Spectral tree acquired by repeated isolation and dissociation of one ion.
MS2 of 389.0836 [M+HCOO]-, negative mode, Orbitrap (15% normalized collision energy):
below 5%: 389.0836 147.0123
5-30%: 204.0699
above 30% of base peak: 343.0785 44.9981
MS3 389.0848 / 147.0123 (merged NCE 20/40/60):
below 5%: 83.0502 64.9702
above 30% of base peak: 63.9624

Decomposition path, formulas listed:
C15H21N2O6S2-, minus C10H14N2O3S gives C5H7O3S-
- Best-fit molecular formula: C14H20N2O4S2
- Structure, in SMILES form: O=C(NCc1cccs1)N1CCOC2(CCS(=O)(=O)CC2)C1
